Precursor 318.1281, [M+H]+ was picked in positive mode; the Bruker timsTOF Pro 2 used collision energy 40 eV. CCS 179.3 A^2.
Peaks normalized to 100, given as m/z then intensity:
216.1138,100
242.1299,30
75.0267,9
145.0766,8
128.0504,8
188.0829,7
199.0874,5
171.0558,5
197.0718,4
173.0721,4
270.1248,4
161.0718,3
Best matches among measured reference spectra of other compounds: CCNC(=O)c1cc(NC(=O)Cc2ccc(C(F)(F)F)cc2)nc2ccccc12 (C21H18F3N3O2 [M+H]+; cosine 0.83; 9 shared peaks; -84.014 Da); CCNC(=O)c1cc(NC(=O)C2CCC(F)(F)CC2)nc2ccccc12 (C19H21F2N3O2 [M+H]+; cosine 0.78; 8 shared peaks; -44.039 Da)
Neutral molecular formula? C16H19N3O2S
PRECURSOR_FORMULA: C16H20N3O2S+
Assigned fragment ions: 242.1299 C14H16N3O+; 216.1138 C12H14N3O+; 199.0874 C12H11N2O+; 188.0829 C10H10N3O+; 171.0558 C10H7N2O+; 145.0766 C9H9N2+; 128.0504 C9H6N+; 75.0267 C3H7S+
Predicted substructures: amide; thioether; benzene ring; pyridine
Title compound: N-ethyl-2-[2-(methylsulfanyl)propanamido]quinoline-4-carboxamide
2D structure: CCNC(=O)c1cc(NC(=O)C(C)SC)nc2ccccc12
